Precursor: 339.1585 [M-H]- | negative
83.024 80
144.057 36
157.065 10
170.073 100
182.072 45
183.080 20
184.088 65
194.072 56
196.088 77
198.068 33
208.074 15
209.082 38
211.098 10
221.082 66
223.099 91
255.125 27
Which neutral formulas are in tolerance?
C17H20N6O2 (+2.9 ppm), C11H22F2N6O4 (-3.8 ppm), C21H24O4 (-4.9 ppm), C13H26ClFN4O3 (-5.8 ppm); 48 CHNOPSFCl formulas within 10 ppm
Which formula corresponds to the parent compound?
C17H20N6O2
Peak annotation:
223.099 C13H11N4-, 170.073 C10H8N3-, 83.024 C3H3N2O-
Write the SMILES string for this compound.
COC1CC(c2nc(-c3cccnc3)c[nH]2)N(Cc2nonc2C)C1
Instrument:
Bruker timsTOF Pro 2
Which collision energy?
40 eV
CCS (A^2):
181.3
